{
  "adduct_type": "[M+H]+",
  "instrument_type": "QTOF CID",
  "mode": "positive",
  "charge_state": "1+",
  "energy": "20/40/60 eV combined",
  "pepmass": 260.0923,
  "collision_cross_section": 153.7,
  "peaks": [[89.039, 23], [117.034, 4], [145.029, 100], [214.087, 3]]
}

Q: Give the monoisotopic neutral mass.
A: 259.0845
Q: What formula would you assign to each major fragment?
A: 145.029 C9H5O2+; 117.034 C8H5O+; 89.039 C7H5+
Q: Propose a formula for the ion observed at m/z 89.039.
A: C7H5+
Q: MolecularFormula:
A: C14H13NO4
Q: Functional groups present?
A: carboxylic acid, amide, benzene ring, pyrrolidine, furan
Q: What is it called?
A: (2R)-1-(1-benzofuran-3-carbonyl)pyrrolidine-2-carboxylic acid
Q: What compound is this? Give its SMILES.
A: O=C(O)C1CCCN1C(=O)c1coc2ccccc12
